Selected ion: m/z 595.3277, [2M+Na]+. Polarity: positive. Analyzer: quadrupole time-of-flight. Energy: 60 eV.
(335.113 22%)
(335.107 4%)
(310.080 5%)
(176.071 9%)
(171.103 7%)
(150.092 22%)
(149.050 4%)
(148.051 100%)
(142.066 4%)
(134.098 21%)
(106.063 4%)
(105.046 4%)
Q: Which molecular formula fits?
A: C17H22N2O2
Q: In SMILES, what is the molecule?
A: c1(CC)ccccc1N1CC(C(=O)NC2CC2C)CC1=O
Q: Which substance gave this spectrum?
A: 1-(2-ethylphenyl)-N-(2-methylcyclopropyl)-5-oxopyrrolidine-3-carboxamide
